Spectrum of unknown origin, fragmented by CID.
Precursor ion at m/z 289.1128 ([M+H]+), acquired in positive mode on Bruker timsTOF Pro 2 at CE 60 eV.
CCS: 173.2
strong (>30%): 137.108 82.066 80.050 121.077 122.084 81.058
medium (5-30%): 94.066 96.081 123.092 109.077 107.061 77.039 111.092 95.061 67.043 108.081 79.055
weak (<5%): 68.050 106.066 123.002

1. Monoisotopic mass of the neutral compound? 288.1045
2. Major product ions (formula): 137.108 C8H13N2+, 122.084 C7H10N2+, 121.077 C7H9N2+, 94.066 C6H8N+, 80.050 C5H6N+
3. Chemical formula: C14H16N4OS
4. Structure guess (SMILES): Cc1nn(C)c(C)c1C(C)c1nc(-c2ccsc2)no1
